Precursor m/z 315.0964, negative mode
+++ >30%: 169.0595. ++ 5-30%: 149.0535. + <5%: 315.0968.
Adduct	[M-H]-
Candidate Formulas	C14H15F3N2O3 (+0.6 ppm), C7H12F4N8O2 (+5.5 ppm), C14H18ClF5 (+6.2 ppm); 61 CHNOPSFCl formulas within 10 ppm
Formula	C14H15F3N2O3
Fragments	169.0595 C5H8F3N2O-; 149.0535 C5H7F2N2O-
Groups	amide, benzene ring, trifluoromethyl
Smiles	CN(CC(=O)NCC(F)(F)F)C(=O)C1COc2ccccc21
Instrument	Bruker timsTOF Pro 2
Collision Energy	20 eV
Ccs	163.2
